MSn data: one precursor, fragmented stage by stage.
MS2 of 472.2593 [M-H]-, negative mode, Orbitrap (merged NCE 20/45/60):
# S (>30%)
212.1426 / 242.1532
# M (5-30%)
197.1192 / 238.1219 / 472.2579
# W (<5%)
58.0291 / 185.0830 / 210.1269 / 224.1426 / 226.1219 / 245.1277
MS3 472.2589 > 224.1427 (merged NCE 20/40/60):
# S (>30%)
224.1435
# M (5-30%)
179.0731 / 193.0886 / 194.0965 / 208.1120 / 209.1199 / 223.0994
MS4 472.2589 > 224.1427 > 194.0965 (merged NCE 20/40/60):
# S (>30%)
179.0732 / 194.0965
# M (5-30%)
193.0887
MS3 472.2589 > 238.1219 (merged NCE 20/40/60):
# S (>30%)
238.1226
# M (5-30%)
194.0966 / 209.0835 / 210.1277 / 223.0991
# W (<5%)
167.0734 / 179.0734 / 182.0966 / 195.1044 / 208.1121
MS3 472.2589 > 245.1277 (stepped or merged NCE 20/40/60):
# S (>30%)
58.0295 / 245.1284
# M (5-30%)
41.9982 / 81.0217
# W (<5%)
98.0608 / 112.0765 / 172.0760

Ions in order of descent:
C29H34N3O3- -(C13H16N2O3)-> C16H18N- -(C2H6)-> C14H12N-
C29H34N3O3- -(C13H18N2O2)-> C16H16NO-
C29H34N3O3- -(C15H17NO)-> C14H17N2O2-
Elemental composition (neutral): C29H35N3O3. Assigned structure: CCc1cccc2c3c([nH]c12)C(CC)(CC(=O)NCC1CC(=O)N(Cc2ccccc2)C1)OCC3.
